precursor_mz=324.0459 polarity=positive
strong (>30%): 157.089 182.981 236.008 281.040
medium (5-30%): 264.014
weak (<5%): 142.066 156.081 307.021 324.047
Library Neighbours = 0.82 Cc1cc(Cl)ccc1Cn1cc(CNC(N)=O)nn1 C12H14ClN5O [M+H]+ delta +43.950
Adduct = [M+H]+
Formula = C12H14BrN5O
Groups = urea, benzene ring, aryl bromide
Smiles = Cc1cccc(Cn2cc(CNC(N)=O)nn2)c1Br
Instrument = Bruker timsTOF Pro 2
Collision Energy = 20 eV
Ccs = 164.3
